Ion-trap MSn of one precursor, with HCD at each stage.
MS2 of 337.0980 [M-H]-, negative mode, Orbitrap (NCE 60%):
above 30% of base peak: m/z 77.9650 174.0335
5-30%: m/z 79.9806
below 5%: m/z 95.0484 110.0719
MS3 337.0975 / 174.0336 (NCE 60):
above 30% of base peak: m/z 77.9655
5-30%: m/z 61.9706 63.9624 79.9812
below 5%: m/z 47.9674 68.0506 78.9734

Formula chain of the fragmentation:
C14H17N4O4S-, minus C9H9NO2 gives C5H8N3O2S-
1. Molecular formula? C14H18N4O4S
2. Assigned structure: Cc1cnn(C)c1S(=O)(=O)NCC(Cc1ccccn1)C(=O)O
